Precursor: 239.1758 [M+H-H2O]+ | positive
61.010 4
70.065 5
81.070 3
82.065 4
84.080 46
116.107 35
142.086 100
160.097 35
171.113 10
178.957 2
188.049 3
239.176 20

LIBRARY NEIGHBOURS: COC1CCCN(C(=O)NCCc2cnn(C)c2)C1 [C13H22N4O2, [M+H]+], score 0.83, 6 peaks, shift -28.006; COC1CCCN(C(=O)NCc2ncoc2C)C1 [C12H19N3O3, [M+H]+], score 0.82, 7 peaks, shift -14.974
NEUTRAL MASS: 256.1787
FORMULA: C13H24N2O3
FRAGMENTS: 171.113 C8H15N2O2+; 142.086 C7H12NO2+; 116.107 C6H14NO+; 84.080 C5H10N+; 82.065 C5H8N+; 81.070 C6H9+; 70.065 C4H8N+
DIAGNOSTIC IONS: 84.080 = tetrahydropyridinium (piperidine type)
SMILES: COC1CCCN(C(=O)NCCC2(O)CCC2)C1
NAME: N-[2-(1-hydroxycyclobutyl)ethyl]-3-methoxypiperidine-1-carboxamide
INSTRUMENT: Orbitrap ID-X
COLLISION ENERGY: 30% (normalized)
